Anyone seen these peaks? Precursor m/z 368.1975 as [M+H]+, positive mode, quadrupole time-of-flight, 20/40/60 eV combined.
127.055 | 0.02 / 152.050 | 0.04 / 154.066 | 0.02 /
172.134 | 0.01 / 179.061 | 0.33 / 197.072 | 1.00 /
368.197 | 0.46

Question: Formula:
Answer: C21H25N3O3
Question: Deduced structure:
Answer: CC1CN(C(=O)Nc2cccnc2-c2ccccc2)CC2(CCOC2C)O1
Question: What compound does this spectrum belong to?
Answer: 1,7-dimethyl-N-(2-phenylpyridin-3-yl)-2,6-dioxa-9-azaspiro[4.5]decane-9-carboxamide
